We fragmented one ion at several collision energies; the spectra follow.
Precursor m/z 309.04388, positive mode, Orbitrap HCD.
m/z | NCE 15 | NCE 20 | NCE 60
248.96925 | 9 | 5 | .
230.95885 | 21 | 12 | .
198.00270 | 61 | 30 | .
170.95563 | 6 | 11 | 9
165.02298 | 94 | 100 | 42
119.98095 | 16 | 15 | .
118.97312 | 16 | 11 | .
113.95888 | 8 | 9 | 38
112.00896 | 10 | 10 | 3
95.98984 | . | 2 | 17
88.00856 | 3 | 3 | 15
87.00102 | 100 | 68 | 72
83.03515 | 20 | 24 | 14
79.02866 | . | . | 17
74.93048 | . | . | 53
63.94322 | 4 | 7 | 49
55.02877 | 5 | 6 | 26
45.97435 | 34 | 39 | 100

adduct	[M+H]+
fragments	112.00896 C4H4N2S+, 95.98984 C4H2NS+, 83.03515 C2H3N4+, 79.02866 C4H3N2+
formula	C8H8N10S2
smiles	Cn1nnnc1Sc1ccc(Sc2nnnn2C)nn1
name	3,6-bis[(1-methyl-1H-tetraazol-5-yl)sulfanyl]pyridazine
